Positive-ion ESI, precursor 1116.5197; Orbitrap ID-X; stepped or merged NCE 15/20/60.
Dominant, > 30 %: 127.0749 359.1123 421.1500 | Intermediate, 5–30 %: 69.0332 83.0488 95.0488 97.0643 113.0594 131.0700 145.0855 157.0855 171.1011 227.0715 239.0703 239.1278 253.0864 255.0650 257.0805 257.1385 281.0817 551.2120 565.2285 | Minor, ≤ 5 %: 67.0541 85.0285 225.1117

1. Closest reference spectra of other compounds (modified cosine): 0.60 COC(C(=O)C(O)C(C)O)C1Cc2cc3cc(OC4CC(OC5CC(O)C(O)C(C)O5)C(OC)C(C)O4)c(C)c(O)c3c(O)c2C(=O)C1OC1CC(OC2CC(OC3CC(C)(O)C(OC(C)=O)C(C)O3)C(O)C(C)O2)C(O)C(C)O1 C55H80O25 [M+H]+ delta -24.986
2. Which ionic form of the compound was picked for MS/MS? [M+NH4]+
3. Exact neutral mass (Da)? 1098.4883
4. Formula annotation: C53H78O24
5. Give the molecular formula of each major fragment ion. 145.0855 C7H13O3+, 127.0749 C7H11O2+, 83.0488 C5H7O+
6. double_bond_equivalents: 15
7. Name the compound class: Carbohydrates and carbohydrate conjugates
8. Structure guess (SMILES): COC(C(=O)C(O)C(C)O)C1Cc2cc3cc(OC4CC(OC5CC(O)C(O)C(C)O5)C(OC)C(C)O4)c(C)c(O)c3c(O)c2C(=O)C1OC1CC(OC2CC(OC3CC(C)(O)C(O)C(C)O3)C(O)C(C)O2)C(O)C(C)O1
